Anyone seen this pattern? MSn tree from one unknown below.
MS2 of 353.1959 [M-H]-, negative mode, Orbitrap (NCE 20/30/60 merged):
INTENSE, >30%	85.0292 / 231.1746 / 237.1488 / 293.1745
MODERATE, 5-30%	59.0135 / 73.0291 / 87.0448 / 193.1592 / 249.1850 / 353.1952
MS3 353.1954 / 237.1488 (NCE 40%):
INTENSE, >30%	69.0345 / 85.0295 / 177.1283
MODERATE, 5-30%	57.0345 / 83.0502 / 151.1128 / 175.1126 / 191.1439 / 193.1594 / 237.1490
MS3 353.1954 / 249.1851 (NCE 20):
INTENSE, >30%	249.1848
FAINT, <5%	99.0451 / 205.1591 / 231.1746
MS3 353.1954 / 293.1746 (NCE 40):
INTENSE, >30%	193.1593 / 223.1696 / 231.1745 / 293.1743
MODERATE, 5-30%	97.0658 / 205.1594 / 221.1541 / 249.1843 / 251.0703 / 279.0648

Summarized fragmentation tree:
C19H29O6-, minus C5H8O3 gives C14H21O3-
C19H29O6-, minus C3H4O4 gives C16H25O2-
C19H29O6-, minus C2H4O2 gives C17H25O4-
formula	C19H30O6
smiles	CC(=O)OC1C(O)C(C)(O)C(C=CC(=O)O)C2(C)CCCC(C)(C)C12
